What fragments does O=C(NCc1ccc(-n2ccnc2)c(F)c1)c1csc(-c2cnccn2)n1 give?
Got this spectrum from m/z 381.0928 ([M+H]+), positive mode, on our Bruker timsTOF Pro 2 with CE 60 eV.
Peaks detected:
strong (>30%): 218.0734 [C11H9FN3O+] 176.0752 [C10H9FN2+] 148.0566
medium (5-30%): 190.0101 175.0676 [C10H8FN2+] 162.0595 [C9H7FN2+] 162.0129 156.0689 155.0614 128.0502 121.0457 101.0391
weak (<5%): 164.0283 163.0669 [C9H8FN2+] 135.0482 [C8H6FN+] 108.0375 [C7H5F+]
CCS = 202.7
